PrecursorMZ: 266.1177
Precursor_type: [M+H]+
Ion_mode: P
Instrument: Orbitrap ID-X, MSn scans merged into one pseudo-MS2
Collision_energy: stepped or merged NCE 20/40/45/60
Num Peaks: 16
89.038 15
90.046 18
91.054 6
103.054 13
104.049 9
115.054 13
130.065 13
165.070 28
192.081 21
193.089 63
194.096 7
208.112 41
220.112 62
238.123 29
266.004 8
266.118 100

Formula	C17H15NO2
Smiles	N(=C(c1ccccc1)c1ccccc1)C1COC(=O)C1
